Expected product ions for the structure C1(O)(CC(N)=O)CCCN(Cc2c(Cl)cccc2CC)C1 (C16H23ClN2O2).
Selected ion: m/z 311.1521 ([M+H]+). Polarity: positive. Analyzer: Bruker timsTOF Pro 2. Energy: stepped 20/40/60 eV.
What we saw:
strong, > 30 %: 115.055 [C9H7+] / 117.071 [C9H9+] / 153.048 [C9H10Cl+] / 293.142 [C16H22ClN2O+] / 311.153 [C16H24ClN2O2+] | medium, 5–30 %: 91.055 [C7H7+] / 151.032 [C9H8Cl+] | weak, ≤ 5 %: 96.082 [C6H10N+] / 125.016 [C7H6Cl+] / 248.121 [C15H19ClN+] / 252.116 [C14H19ClNO+]
